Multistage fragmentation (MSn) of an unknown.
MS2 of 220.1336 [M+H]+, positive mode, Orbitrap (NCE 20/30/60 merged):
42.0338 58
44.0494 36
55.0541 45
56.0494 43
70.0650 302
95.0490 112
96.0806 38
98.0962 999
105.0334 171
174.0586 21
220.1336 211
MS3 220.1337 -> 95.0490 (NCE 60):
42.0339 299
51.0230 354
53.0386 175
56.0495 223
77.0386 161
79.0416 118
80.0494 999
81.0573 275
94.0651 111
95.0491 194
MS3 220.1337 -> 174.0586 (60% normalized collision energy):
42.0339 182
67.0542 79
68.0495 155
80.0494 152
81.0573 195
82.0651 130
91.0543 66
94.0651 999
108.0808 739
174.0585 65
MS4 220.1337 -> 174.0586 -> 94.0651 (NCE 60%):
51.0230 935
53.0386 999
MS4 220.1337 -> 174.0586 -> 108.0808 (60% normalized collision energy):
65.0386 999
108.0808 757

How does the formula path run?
C13H18NO2+ -(C7H11NO)-> C6H7O+
Neutral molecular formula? C13H17NO2. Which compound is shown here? (S)-UFR2709. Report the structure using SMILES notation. CN1CCCC1COC(=O)c1ccccc1.
